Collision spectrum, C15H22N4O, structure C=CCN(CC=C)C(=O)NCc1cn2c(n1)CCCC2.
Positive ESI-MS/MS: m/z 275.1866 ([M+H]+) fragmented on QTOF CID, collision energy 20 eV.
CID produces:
strong (>30%): 135.0922 [C8H11N2+] 178.0981 [C9H12N3O+]
medium (5-30%): 129.1026 [C6H13N2O+] 275.1875 [C15H23N4O+]
weak (<5%): 101.1076 [C5H13N2+]
CCS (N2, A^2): 167.0
